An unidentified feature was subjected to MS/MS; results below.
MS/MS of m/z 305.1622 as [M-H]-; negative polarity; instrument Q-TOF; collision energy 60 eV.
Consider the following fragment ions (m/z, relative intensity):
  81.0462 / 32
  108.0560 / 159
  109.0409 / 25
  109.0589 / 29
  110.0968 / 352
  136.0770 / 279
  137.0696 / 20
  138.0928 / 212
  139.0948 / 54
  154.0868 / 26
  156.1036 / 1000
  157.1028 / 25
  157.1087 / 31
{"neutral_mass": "306.1692", "formula": "C15H22N4O3", "smiles": "O=C(O)CCC1CCCCN1C(=O)Cn1cc(C2CC2)nn1"}
